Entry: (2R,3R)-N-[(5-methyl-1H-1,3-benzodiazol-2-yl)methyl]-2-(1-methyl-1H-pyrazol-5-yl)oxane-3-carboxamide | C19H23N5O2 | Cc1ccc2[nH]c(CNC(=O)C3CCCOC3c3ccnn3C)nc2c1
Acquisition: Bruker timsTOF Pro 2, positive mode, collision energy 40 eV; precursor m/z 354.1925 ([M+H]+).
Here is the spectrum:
质荷比, 相对强度, 归属
95.0610, 3, C5H7N2+
118.0657, 2, C8H8N+
121.0771, 3, C7H9N2+
145.0767, 100, C9H9N2+
147.0926, 3, C9H11N2+
165.0666, 2, C8H9N2O2+
167.1187, 15, C9H15N2O+
188.0828, 29, C10H10N3O+
193.0983, 4, C10H13N2O2+
